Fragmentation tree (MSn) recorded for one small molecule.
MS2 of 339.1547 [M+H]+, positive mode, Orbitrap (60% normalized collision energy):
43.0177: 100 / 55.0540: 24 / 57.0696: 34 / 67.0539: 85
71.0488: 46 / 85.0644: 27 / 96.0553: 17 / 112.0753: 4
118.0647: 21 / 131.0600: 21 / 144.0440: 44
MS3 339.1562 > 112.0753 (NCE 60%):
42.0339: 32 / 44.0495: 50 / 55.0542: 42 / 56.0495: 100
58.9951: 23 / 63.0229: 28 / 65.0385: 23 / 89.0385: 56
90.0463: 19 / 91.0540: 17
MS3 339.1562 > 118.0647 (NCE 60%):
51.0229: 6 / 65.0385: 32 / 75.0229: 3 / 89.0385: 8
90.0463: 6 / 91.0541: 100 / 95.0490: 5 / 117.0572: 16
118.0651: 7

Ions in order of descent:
C17H19N6O2+ -(C9H11N5O2)-> C8H8N+
Q: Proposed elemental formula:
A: C17H18N6O2
Q: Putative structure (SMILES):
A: c1cccc(-n2cc(C(=O)Nc3cnn(CC4CCCO4)c3)nn2)c1
